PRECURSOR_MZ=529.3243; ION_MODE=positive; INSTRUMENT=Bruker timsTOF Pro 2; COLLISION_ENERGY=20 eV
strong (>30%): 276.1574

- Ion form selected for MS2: [2M+Na]+
- What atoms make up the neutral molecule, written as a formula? C14H23NO3
